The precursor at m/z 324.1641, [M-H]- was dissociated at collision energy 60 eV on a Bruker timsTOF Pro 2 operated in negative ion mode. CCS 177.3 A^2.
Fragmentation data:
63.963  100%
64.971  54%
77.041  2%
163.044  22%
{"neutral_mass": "325.1712", "precursor_ion": "C17H26NO3S-", "formula": "C17H27NO3S", "rdbe": "5", "groups": "sulfonamide, benzene ring", "smiles": "CC(C)(C)C(NS(=O)(=O)CC1CCOCC1)c1ccccc1"}
